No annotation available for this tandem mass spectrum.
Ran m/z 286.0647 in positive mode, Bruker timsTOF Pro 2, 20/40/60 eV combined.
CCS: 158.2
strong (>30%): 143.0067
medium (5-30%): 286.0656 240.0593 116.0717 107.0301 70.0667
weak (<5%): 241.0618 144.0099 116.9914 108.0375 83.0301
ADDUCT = [M+H]+
FORMULA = C13H13ClFNO3
SMILES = O=C(O)C1CCCN1C(=O)Cc1ccc(F)cc1Cl
